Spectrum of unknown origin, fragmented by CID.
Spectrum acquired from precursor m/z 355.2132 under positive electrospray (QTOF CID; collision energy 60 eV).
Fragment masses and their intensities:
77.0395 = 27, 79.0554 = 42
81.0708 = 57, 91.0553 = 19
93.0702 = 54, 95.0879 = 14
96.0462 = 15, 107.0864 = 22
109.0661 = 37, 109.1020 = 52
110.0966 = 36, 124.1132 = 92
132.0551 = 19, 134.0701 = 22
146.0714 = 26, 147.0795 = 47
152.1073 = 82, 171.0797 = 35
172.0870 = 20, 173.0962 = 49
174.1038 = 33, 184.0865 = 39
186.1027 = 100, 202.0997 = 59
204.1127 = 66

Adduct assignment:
[M+H]+
Which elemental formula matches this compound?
C20H26N4O2
Structure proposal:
O=C(CC1CC2CCC(C1)N2)Nc1ccc2[nH]c(C3CCCO3)nc2c1
